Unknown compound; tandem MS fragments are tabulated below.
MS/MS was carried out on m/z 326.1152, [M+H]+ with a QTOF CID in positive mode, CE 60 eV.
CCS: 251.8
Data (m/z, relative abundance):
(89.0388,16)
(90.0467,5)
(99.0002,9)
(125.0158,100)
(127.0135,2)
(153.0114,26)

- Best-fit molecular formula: C16H20ClNO4
- Tentative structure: c1cc(Cl)cc(C)c1C(=O)N1CCCC(COC)(C(=O)O)C1
